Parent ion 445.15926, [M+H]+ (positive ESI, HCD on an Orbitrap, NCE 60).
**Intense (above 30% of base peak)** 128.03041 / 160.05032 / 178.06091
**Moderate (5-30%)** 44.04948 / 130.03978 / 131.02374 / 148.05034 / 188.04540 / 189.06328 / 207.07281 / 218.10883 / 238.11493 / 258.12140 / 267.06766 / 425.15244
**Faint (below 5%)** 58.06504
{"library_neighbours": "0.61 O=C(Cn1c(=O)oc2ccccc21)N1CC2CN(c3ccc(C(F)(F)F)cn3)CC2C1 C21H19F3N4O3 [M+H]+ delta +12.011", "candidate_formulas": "C21H19F3N6O2 (-0.4 ppm), C17H28Cl2F2N4O3 (+3.0 ppm), C25H26ClFO4 (+3.6 ppm), C19H24F3N4O3P (-4.1 ppm), C15H29F5N2O3S2 (-4.5 ppm); 125 CHNOPSFCl formulas within 5 ppm", "formula": "C21H19F3N6O2", "precursor_ion": "C21H20F3N6O2+", "smiles": "O=C(Cn1cnc2ncccc2c1=O)N1CC2CN(c3ccc(C(F)(F)F)cn3)CC2C1"}
